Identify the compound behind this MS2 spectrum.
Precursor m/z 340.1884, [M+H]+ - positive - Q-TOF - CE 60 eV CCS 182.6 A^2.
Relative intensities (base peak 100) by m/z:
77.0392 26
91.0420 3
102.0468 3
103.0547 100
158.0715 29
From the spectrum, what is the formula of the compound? C17H21N7O
Proposed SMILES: c1(CN2CC(OC)CC2c2nc(C)n[nH]2)cnn(-c2ccccc2)n1
